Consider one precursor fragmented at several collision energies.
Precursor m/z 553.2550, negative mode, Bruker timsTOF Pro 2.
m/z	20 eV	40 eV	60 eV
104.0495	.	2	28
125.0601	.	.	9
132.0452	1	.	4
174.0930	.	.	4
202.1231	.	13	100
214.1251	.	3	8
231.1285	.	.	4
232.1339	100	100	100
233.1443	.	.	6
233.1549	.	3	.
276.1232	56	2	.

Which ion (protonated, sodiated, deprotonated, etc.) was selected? [2M-H]-
Determine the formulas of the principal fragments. 276.1232 C15H18NO4-; 232.1339 C14H18NO2-; 202.1231 C13H16NO-; 104.0495 C7H6N-
State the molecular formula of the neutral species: C15H19NO4
Which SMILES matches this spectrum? O=C(CC1CCOCC1)NC(C(=O)O)c1ccccc1
